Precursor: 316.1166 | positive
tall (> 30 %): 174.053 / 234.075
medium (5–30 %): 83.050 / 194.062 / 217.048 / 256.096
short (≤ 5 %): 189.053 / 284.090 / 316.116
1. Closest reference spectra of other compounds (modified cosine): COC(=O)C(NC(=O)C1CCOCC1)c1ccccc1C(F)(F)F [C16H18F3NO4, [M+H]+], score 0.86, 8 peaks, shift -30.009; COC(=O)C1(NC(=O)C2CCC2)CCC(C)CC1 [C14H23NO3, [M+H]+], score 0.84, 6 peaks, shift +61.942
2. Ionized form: [M+H]+
3. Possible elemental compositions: C11H18N5O4P (-1.0 ppm), C11H22ClNO7 (+2.7 ppm), C15H16F3NO3 (+3.5 ppm), C8H19FN5O5P (-4.6 ppm), C11H23Cl2N3O3 (-7.4 ppm); 47 CHNOPSFCl formulas within 10 ppm
4. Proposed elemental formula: C15H16F3NO3
5. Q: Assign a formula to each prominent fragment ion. 256.096 C15H14NO3+; 234.075 C10H11F3NO2+; 174.053 C8H7F3N+
6. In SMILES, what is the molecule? C1CC(C(=O)NC(C(=O)OC)c2ccccc2C(F)(F)F)C1
7. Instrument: Bruker timsTOF Pro 2
8. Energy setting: 20 eV
9. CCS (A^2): 162.6
